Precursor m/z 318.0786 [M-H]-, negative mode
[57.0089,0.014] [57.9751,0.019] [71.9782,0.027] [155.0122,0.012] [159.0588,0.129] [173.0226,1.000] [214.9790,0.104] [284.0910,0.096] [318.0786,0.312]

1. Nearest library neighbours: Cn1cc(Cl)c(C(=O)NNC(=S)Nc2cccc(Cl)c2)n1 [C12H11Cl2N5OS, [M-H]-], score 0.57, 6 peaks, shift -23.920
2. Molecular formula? C11H18ClN5O2S
3. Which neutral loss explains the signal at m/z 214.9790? C5H13NO
4. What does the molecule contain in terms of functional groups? amide; pyrazole; aryl chloride
5. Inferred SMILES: CCOCCCNC(=S)NNC(=O)c1nn(C)cc1Cl
6. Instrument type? Orbitrap ID-X
7. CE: 20% (normalized)
